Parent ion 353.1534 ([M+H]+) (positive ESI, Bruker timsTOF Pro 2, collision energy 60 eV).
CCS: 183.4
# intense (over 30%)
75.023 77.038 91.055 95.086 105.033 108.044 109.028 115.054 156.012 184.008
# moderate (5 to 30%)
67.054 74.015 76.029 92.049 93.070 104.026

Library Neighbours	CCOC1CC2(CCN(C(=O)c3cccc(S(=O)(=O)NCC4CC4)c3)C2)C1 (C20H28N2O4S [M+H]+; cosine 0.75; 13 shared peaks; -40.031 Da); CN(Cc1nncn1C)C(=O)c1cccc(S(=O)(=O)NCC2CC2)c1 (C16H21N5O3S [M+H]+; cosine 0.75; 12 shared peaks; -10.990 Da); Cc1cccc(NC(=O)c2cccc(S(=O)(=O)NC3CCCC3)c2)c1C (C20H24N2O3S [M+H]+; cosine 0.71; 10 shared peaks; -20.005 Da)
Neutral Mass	352.1457
Candidate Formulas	C17H24N2O4S (+1.3 ppm), C18H17FN6O (+3.8 ppm), C10H16F4N10 (-9.7 ppm); 69 CHNOPSFCl formulas within 10 ppm
Formula	C17H24N2O4S
Diagnostic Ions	105.033 = benzoyl; 77.038 = phenyl
Rdbe	7
Smiles	C=CCNC(=O)c1cccc(S(=O)(=O)NC2CCC(CO)CC2)c1
